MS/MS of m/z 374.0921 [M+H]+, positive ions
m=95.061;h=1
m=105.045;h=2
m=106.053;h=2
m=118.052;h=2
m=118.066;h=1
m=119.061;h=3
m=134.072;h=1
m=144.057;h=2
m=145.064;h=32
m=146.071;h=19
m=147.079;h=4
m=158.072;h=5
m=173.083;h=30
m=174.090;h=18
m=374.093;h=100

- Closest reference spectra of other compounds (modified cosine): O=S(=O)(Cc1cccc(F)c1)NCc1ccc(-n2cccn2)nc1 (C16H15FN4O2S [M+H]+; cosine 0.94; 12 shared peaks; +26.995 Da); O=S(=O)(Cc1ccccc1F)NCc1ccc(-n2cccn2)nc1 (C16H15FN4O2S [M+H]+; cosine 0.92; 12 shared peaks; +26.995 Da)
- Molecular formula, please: C16H15N5O4S
- Connectivity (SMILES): O=[N+]([O-])c1ccc(CS(=O)(=O)NCc2ccc(-n3cccn3)nc2)cc1
- Which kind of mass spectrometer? Bruker timsTOF Pro 2
- CE: stepped 20/40/60 eV
- CCS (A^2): 173.2
